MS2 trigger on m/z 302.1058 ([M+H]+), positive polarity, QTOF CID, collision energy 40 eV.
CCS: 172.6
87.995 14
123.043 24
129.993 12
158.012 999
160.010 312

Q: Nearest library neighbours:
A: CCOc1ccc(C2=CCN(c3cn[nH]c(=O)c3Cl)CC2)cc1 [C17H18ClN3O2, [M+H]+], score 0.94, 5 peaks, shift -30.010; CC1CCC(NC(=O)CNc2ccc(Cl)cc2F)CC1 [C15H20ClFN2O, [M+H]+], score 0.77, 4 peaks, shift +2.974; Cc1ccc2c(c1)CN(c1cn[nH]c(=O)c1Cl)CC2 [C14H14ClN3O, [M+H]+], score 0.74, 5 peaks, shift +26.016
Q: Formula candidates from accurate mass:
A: C16H16ClN3O (+1.1 ppm), C10H21Cl2N3O3 (+8.4 ppm), C9H15N7O3S (+9.3 ppm); 38 CHNOPSFCl formulas within 10 ppm
Q: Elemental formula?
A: C16H16ClN3O
Q: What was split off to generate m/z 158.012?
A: C11H12
Q: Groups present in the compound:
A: benzene ring; aryl chloride
Q: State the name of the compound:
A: 4-chloro-5-[4-(4-methylphenyl)-1,2,3,6-tetrahydropyridin-1-yl]-2,3-dihydropyridazin-3-one
Q: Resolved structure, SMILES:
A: Cc1ccc(C2=CCN(c3cn[nH]c(=O)c3Cl)CC2)cc1
